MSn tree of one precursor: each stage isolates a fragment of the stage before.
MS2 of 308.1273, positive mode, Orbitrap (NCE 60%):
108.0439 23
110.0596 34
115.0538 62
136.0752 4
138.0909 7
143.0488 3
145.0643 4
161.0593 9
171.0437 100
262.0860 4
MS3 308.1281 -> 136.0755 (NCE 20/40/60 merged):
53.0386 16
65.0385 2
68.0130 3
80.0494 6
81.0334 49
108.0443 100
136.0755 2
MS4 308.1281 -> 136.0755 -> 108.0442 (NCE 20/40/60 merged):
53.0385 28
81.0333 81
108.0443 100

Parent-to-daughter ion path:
C19H18NO3+ -(C11H8O2)-> C8H10NO+ -(C2H4)-> C6H6NO+
- Precursor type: [M+H]+
- Molecular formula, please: C19H17NO3
- Give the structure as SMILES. CCOc1ccc(NC(=O)c2cc3ccccc3cc2O)cc1
